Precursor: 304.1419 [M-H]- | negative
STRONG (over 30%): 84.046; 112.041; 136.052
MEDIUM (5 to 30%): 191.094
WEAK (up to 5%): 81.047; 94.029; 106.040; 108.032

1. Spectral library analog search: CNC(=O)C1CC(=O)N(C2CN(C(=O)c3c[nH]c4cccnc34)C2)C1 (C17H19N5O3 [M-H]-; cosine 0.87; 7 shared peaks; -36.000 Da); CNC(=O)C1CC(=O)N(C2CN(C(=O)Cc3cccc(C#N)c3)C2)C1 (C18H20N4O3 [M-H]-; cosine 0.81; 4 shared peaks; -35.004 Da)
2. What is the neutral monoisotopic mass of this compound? 305.1488
3. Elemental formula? C14H19N5O3
4. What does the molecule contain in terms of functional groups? amide, lactam, pyrazole
5. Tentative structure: CNC(=O)C1CC(=O)N(C2CN(C(=O)c3cn[nH]c3C)C2)C1
6. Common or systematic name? N-methyl-1-[1-(5-methyl-1H-pyrazole-4-carbonyl)azetidin-3-yl]-5-oxopyrrolidine-3-carboxamide
7. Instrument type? Bruker timsTOF Pro 2
8. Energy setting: 40 eV
9. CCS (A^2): 166.5
